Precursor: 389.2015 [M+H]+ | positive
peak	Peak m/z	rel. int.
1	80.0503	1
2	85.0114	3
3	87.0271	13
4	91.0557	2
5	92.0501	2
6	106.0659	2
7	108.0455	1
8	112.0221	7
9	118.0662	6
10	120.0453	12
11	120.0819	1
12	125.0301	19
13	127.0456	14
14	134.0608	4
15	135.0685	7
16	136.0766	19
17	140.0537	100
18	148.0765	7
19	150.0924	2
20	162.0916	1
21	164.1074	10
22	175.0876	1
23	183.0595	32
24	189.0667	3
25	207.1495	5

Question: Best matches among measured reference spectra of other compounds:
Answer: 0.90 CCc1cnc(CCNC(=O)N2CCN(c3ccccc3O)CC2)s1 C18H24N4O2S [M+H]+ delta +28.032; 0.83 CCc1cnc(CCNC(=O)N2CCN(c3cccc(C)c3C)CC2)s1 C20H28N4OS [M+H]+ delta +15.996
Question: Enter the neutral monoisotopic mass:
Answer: 388.1933
Question: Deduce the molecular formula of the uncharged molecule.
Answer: C20H28N4O2S
Question: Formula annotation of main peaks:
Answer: 183.0595 C8H11N2OS+; 140.0537 C7H10NS+; 136.0766 C8H10NO+
Question: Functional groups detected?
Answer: aniline nitrogen; urea; benzene ring; piperazine; thiazole
Question: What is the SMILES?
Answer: c1(CCNC(=O)N2CCN(c3ccccc3OCC)CC2)ncc(CC)s1
Question: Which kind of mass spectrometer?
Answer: Bruker timsTOF Pro 2
Question: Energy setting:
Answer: 60 eV
Question: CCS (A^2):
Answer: 202.7
